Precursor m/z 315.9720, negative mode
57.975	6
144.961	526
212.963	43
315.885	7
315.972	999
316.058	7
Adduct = [M-H]-
Formula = C11H9Cl2N3O2S
Precursor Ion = C11H8Cl2N3O2S-
Fragments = 144.961 C6H3Cl2-
Smiles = COCc1nnc(NC(=O)c2c(Cl)cccc2Cl)s1
Name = 2,6-dichloro-N-[5-(methoxymethyl)-1,3,4-thiadiazol-2-yl]benzamide
Instrument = Orbitrap ID-X
Collision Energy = 20% (normalized)
